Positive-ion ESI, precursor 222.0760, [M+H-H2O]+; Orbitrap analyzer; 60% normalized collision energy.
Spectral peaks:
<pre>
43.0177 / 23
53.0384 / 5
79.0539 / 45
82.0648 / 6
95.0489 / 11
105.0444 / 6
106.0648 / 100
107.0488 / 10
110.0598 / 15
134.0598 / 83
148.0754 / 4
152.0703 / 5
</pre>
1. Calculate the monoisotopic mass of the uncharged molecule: 239.0794
2. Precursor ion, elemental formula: C11H12NO4+
3. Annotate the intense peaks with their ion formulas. 134.0598 C8H8NO+; 110.0598 C6H8NO+; 107.0488 C7H7O+; 106.0648 C7H8N+; 43.0177 C2H3O+
4. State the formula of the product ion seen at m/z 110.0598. C6H8NO+
5. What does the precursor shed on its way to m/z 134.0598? C3H4O3
6. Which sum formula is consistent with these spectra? C11H13NO5
7. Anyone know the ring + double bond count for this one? 6
8. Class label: Carbonyl compounds
9. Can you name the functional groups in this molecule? carboxylic acid; ketone
10. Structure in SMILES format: O=C(O)CCc1c[nH]c(C(C)=O)c1CC(=O)O
